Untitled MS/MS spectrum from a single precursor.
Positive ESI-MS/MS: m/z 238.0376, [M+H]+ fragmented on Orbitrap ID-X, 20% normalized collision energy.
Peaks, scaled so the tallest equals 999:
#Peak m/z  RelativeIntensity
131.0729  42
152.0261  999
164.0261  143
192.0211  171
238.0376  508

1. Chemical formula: C10H8ClN3O2
2. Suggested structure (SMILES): c1cccc(-n2nnc(C(=O)O)c2C)c1Cl
